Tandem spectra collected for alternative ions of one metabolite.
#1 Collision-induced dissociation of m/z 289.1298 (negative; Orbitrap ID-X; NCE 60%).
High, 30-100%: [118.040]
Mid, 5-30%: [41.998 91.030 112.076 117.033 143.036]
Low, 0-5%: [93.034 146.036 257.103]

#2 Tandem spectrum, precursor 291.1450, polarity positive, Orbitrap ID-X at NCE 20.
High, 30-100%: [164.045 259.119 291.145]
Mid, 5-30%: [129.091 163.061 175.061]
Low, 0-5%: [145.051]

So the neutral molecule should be 290.1371 from 289.1298 as [M-H]-; 290.1377 from 291.1450 as [M+H]+.
FORMULA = C14H18N4O3
FRAGMENTS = from the [M+H]+ precursor, 259.119 C13H15N4O2+; 175.061 C8H7N4O+; 163.061 C7H7N4O+; 129.091 C7H13O2+
SMILES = COC(=O)C(C)(C)CCNC(=O)c1ccnc2nc[nH]c12
